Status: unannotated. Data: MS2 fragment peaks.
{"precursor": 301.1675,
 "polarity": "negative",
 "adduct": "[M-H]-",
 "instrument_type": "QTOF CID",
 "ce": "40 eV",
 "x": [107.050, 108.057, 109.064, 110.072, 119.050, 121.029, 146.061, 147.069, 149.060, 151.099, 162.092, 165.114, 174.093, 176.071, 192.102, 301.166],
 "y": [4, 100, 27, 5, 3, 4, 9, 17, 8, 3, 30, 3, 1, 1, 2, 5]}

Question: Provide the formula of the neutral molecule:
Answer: C16H22N4O2
Question: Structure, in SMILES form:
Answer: C1C(c2cccc(OC)c2)OCCN1C(C)c1nc(C)n[nH]1
Question: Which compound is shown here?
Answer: 2-(3-methoxyphenyl)-4-[1-(3-methyl-1H-1,2,4-triazol-5-yl)ethyl]morpholine
